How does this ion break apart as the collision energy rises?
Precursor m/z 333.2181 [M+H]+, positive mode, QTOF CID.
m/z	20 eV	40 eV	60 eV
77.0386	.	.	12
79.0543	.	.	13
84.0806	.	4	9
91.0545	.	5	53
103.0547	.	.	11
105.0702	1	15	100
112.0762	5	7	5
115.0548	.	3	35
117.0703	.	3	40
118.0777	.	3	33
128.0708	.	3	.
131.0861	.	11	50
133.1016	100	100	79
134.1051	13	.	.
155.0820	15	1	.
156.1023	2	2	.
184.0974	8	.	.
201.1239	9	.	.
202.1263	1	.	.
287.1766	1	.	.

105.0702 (C8H9+) becomes the base peak at high energy, while 133.1016 (C10H13+) holds that role at low energy.
Q: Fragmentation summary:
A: 155.0820 C7H11N2O2+, 133.1016 C10H13+, 131.0861 C10H11+, 118.0777 C9H10+, 117.0703 C9H9+, 115.0548 C9H7+, 105.0702 C8H9+, 103.0547 C8H7+
Q: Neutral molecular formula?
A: C19H28N2O3
Q: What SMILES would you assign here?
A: CCOC(=O)N1CCC(C(=O)NC(C)c2cc(C)ccc2C)CC1
